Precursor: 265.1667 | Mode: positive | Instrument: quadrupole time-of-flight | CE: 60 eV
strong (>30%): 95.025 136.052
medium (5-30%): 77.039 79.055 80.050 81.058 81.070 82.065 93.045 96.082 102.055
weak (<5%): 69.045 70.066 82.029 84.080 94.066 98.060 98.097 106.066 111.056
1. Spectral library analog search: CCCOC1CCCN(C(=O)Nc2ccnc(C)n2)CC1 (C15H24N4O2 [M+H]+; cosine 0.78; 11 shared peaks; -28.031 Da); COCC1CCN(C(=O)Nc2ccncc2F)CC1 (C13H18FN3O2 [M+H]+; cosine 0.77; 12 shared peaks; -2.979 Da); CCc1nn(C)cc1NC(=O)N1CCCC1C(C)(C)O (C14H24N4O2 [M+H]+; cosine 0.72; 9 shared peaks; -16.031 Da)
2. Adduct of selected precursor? [M+H]+
3. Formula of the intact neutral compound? C13H20N4O2
4. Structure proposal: Cc1nccc(NC(=O)N2CCCC(COC)C2)n1
